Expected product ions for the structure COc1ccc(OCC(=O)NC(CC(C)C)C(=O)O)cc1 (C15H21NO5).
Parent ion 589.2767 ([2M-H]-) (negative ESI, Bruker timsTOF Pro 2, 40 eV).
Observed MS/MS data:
108.0220:6[C6H4O2-] 123.0452:6[C7H7O2-] 130.0873:7[C6H12NO2-] 140.0709:2[C7H10NO2-] 170.0828:19[C8H12NO3-] 177.1168:2 192.1392:3[C12H18NO-] 294.1339:100[C15H20NO5-]
